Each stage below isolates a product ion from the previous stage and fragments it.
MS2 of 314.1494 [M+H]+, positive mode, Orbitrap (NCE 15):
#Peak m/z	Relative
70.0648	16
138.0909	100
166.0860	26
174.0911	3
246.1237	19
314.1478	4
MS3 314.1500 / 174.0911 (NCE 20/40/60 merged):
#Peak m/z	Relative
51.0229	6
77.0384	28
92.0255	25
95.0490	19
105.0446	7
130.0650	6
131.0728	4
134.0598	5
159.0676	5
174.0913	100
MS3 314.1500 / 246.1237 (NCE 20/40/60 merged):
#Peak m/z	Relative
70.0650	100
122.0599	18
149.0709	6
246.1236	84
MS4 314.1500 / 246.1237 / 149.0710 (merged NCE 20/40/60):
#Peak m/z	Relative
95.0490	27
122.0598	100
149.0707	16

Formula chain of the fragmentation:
C17H20N3O3+, minus C4H4O gives C13H16N3O2+, minus C5H7NO gives C8H9N2O+
FORMULA: C17H19N3O3
NAME: 5-(1-CYCLOPROPANECARBONYLPYRROLIDIN-2-YL)-3-(4-METHOXYPHENYL)-1,2,4-OXADIAZOLE
SMILES: COc1ccc(-c2noc(C3CCCN3C(=O)C3CC3)n2)cc1
